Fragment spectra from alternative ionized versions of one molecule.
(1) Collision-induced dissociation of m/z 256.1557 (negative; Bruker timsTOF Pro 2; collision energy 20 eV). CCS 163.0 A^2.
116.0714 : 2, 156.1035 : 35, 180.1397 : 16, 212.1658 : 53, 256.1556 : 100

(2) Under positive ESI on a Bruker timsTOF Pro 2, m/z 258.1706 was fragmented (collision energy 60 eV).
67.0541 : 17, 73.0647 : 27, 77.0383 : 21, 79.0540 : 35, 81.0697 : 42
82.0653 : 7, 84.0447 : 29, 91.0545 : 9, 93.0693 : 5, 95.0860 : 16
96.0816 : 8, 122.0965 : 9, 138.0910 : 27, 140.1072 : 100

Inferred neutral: 257.1630 from 256.1557 as [M-H]-, 257.1633 from 258.1706 as [M+H]+
Q: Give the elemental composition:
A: C13H23NO4
Q: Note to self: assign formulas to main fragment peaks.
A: from the [M+H]+ precursor, 140.1072 C8H14NO+; 138.0910 C8H12NO+; 84.0447 C4H6NO+; 81.0697 C6H9+; 79.0540 C6H7+
Q: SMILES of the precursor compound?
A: CCC(OC)C(=O)N1CCCCC1CCC(=O)O
Q: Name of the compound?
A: 3-[1-(2-methoxybutanoyl)piperidin-2-yl]propanoic acid
